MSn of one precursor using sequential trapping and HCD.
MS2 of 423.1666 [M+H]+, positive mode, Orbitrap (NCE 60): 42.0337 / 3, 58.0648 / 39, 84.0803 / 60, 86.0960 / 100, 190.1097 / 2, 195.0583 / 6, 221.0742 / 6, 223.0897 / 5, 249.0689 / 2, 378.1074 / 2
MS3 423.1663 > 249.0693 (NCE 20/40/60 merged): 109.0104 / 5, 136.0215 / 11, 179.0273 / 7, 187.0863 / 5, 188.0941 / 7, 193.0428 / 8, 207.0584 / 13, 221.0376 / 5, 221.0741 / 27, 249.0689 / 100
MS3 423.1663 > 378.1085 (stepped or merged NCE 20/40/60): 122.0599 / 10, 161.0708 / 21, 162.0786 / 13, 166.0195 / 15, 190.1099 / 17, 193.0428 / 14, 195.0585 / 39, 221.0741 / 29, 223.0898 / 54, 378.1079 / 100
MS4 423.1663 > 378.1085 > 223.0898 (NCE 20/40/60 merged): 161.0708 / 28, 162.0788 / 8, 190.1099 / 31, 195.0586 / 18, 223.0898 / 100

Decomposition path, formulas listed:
C20H25F2N4O2S+ -(C8H12F2N2)-> C12H13N2O2S+
C20H25F2N4O2S+ -(C2H7N)-> C18H18F2N3O2S+ -(C7H3F2NO)-> C11H15N2OS+
Question: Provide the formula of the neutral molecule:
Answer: C20H24F2N4O2S
Question: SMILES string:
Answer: CN(C)CCCn1c2c(c(SCC(=O)Nc3ccc(F)cc3F)nc1=O)CCC2
